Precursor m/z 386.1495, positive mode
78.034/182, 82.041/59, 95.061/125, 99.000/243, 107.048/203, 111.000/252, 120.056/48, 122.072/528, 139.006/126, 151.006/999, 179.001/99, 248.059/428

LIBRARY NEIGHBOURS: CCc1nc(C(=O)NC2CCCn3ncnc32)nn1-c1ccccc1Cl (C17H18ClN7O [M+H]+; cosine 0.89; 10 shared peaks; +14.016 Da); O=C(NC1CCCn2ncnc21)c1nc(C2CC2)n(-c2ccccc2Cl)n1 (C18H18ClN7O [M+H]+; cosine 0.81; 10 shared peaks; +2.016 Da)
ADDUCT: [M+H]+
NEUTRAL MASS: 385.1418
FORMULA: C18H20ClN7O
SMILES: CCCc1nc(C(=O)NC2(c3nnc[nH]3)CCC2)nn1-c1ccccc1Cl
INSTRUMENT: Bruker timsTOF Pro 2
COLLISION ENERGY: 60 eV
CCS: 198.2
